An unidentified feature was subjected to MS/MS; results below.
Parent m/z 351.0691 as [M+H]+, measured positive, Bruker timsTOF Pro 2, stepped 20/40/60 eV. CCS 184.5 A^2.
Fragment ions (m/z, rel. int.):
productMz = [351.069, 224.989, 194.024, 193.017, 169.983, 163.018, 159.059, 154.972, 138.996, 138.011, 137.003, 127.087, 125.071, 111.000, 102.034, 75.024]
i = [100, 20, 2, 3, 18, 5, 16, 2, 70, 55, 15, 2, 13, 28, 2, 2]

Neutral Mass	350.0604
Fragments	224.989 C9H6ClN2OS+; 159.059 C6H11N2OS+; 138.996 C5H3N2OS+; 125.071 C6H9N2O+; 111.000 C6H4Cl+
Formula	C15H15ClN4O2S
Smiles	CC(C)(C)c1nnc(SCc2noc(-c3ccc(Cl)cc3)n2)o1
Name	3-{[(5-tert-butyl-1,3,4-oxadiazol-2-yl)sulfanyl]methyl}-5-(4-chlorophenyl)-1,2,4-oxadiazole
